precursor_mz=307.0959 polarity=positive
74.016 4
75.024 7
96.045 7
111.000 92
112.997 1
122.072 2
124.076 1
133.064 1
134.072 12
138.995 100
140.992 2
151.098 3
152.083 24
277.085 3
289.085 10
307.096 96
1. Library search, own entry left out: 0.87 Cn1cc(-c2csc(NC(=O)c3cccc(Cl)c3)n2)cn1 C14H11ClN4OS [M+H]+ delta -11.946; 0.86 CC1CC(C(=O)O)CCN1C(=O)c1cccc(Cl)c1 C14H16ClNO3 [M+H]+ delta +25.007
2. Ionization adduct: [M+H]+
3. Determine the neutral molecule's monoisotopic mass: 306.0884
4. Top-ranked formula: C14H15ClN4O2
5. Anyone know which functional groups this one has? amide, benzene ring, aryl chloride
6. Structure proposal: Clc1cccc(C(=O)NCc2nnc(C3CCCO3)[nH]2)c1
7. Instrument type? Bruker timsTOF Pro 2
8. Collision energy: 20/40/60 eV combined
9. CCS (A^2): 175.2
